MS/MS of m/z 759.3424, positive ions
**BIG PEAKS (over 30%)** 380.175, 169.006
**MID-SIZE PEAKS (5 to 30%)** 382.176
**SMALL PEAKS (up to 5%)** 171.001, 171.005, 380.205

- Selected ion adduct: [2M+H]+
- What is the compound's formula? C19H26ClN3O3
- Precursor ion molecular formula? C38H53Cl2N6O6+
- Which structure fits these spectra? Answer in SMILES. COc1cc(Cl)ccc1C(=O)N1CCC(C(=O)N2CCN(C)CC2)CC1
- Which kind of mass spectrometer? Bruker timsTOF Pro 2
- Collision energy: 20/40/60 eV combined
- CCS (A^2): 285.1
